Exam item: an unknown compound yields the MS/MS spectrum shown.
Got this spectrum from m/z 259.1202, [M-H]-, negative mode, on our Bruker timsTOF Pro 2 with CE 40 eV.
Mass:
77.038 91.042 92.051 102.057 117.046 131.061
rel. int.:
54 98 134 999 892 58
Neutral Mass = 260.1273
Precursor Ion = C13H15N4O2-
Formula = C13H16N4O2
Smiles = CC(C(=O)O)N(C)Cc1cnn(-c2ccccc2)n1
